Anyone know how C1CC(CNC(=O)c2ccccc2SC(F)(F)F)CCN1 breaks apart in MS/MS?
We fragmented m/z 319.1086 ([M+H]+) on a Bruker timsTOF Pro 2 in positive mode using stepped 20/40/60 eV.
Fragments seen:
m/z	Abund	ion
95.0296	10
98.0969	53	C6H12N+
108.0034	10
127.0020	6
135.9984	35
145.0267	4
154.9966	18
156.9924	5
176.9986	8	C7H4F3S+
204.9937	76	C8H4F3OS+
206.9890	4
319.1093	100	C14H18F3N2OS+
Collision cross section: 165.7
